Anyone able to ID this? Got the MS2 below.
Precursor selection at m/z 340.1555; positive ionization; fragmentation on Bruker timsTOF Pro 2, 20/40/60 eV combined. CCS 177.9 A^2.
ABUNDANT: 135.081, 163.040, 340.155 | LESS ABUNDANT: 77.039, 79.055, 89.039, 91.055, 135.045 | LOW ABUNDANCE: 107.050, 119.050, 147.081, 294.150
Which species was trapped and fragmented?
[M+H]+
Observed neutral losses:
CH2O2 (formic acid (or H2O + CO)) to 294.150
From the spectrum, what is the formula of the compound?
C20H21NO4
What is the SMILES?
COc1ccc2c(c1)N(C(=O)c1cccc(CC(=O)O)c1)CCCC2
Substance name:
2-[3-(8-methoxy-2,3,4,5-tetrahydro-1H-1-benzazepine-1-carbonyl)phenyl]acetic acid
